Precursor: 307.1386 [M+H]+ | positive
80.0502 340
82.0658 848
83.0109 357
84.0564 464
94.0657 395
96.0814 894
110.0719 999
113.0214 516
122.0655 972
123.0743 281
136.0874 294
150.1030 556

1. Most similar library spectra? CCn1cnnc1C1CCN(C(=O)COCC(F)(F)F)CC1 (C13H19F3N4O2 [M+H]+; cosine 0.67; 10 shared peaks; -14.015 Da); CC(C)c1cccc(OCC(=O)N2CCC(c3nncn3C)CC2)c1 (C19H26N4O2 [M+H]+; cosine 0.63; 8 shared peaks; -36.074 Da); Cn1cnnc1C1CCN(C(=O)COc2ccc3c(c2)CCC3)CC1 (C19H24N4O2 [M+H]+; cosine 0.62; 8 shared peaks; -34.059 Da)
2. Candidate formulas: C9H18F4N4O3 (-0.6 ppm), C12H17F3N4O2 (+3.1 ppm), C17H20ClFN2 (+4.6 ppm), C14H24ClFN2S (-6.4 ppm), C17H17F3N2 (-10.0 ppm); 30 CHNOPSFCl formulas within 10 ppm
3. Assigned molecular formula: C12H17F3N4O2
4. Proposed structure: Cn1cnnc1C1CCN(C(=O)COCC(F)(F)F)CC1
5. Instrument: Bruker timsTOF Pro 2
6. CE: 60 eV
7. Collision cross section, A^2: 160.3
